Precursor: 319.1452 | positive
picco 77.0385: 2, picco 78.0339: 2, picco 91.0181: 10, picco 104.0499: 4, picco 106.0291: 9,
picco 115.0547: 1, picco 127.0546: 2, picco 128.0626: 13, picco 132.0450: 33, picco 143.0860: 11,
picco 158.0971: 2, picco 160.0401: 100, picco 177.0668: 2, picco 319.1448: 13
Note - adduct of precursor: [M+H]+
What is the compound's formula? C20H18N2O2
Major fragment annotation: 160.0401 C9H6NO2+; 143.0860 C11H11+; 132.0450 C8H6NO+; 128.0626 C10H8+; 104.0499 C7H6N+; 91.0181 C6H3O+
Double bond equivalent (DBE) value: 13
Proposed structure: Cc1nc2c(C(=O)N3Cc4ccccc4C4(CC4)C3)cccc2o1
Annotated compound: 2'-(2-methyl-1,3-benzoxazole-4-carbonyl)-2',3'-dihydro-1'H-spiro[cyclopropane-1,4'-isoquinoline]
Instrument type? Bruker timsTOF Pro 2
Collision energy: stepped 20/40/60 eV
CCS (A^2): 174.4
